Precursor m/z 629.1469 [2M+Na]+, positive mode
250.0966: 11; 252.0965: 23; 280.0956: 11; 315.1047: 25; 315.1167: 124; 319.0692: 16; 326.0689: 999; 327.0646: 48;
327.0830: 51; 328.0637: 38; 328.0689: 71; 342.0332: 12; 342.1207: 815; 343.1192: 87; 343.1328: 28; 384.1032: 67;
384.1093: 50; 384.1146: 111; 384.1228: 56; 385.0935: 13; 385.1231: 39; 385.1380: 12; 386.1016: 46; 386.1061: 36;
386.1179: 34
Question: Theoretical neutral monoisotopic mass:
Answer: 303.0790
Question: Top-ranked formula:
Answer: C13H13N5O2S
Question: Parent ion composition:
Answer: C26H26N10NaO4S2+
Question: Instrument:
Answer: Bruker timsTOF Pro 2
Question: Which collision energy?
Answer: 40 eV
Question: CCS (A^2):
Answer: 245.3
